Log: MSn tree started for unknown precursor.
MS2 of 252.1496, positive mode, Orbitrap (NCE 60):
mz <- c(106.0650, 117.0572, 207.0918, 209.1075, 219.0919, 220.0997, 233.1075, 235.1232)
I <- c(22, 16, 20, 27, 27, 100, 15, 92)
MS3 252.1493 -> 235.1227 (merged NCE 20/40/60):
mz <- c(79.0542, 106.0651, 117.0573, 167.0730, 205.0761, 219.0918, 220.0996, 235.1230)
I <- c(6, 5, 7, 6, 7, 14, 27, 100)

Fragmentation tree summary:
C16H18N3+ -(H3N)-> C16H15N2+
{"adduct": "[M+H]+", "formula": "C16H17N3", "smiles": "Cc1cccc2nc(C(C)N)n(-c3ccccc3)c12", "name": "(R)-1-(7-METHYL-1-PHENYL-1H-BENZO[D]IMIDAZOL-2-YL)ETHANAMINE"}
